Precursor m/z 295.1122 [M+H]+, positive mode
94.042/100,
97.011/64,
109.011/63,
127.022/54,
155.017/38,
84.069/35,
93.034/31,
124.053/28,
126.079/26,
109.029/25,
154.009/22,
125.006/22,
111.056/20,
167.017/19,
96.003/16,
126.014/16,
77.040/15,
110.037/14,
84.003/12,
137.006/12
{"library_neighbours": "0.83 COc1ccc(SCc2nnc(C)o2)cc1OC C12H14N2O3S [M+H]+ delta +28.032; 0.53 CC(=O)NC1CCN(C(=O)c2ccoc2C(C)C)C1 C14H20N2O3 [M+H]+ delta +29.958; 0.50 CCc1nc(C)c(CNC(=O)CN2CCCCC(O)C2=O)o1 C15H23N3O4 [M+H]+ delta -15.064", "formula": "C14H18N2O3S", "fragments": "127.022 C6H7OS+, 109.011 C6H5S+, 94.042 C6H6O+", "smiles": "n1nc(C(C)C)oc1CSc1ccc(OC)c(OC)c1", "instrument": "Bruker timsTOF Pro 2", "collision_energy": "60 eV"}
